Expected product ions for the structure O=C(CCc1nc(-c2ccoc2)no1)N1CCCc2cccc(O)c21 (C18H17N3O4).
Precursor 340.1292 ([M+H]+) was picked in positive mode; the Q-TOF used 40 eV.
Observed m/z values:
107.061:42 [C6H7N2+]
109.040:26 [C5H5N2O+]
120.045:49 [C7H6NO+]
122.061:26 [C7H8NO+]
135.056:100 [C7H7N2O+]
150.092:94 [C9H12NO+]
163.051:57 [C8H7N2O2+]
186.092:39 [C12H12NO+]
Ion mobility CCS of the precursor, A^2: 179.5
